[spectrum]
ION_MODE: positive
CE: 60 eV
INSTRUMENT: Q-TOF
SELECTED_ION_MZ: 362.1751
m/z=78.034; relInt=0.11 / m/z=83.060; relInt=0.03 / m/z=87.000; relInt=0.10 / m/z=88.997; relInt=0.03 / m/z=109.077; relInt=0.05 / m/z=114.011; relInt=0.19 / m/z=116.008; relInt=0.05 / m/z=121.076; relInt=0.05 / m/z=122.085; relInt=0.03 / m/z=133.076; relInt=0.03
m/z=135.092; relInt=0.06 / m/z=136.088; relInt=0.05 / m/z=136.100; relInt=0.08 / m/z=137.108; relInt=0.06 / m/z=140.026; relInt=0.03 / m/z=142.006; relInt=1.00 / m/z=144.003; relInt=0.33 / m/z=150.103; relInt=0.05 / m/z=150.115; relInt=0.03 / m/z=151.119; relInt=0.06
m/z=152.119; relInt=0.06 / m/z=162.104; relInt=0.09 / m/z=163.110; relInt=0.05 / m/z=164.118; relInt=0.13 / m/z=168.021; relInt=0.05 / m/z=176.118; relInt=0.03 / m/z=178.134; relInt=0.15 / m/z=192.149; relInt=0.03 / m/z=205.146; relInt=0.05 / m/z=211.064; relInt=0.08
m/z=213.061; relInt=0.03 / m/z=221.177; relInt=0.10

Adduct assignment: [M+H]+
Give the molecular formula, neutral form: C18H24ClN5O
Molecule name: 4-[4-(4-chloro-1-methyl-1H-pyrrole-2-carbonyl)piperazin-1-yl]-6-methyl-2-(propan-2-yl)pyrimidine
Tentative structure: Cc1cc(N2CCN(C(=O)c3cc(Cl)cn3C)CC2)nc(C(C)C)n1
